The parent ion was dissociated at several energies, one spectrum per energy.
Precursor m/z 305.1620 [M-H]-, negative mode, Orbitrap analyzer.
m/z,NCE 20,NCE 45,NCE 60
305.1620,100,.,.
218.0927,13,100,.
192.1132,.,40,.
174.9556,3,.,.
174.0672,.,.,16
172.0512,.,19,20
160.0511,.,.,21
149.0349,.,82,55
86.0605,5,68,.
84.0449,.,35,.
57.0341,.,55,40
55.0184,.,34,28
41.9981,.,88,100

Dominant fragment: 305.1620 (C15H21N4O3-) at low energy, 41.9981 (CNO-) at high energy.
Key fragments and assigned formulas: 218.0927 C11H12N3O2-, 192.1132 C10H14N3O-, 174.0672 C9H8N3O-, 172.0512 C9H6N3O-, 160.0511 C8H6N3O-, 86.0605 C4H8NO-, 84.0449 C4H6NO-, 57.0341 C3H5O-
Chemical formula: C15H22N4O3
Best-matching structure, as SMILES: Cc1nc(N2CCOCC2)ccc1NC(=O)N1CC(CO)C1
